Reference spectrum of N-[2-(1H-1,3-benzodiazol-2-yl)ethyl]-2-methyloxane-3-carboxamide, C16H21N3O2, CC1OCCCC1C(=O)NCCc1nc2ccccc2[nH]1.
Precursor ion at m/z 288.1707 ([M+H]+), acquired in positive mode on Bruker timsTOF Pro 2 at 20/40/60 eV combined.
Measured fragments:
92.0500 10 C6H6N+
99.0811 3 C6H11O+
132.0689 3 C8H8N2+
133.0768 13 C8H9N2+
145.0767 100 C9H9N2+
162.1034 13 C9H12N3+
188.0827 3 C10H10N3O+
270.1611 5 C16H20N3O+
288.1719 67 C16H22N3O2+
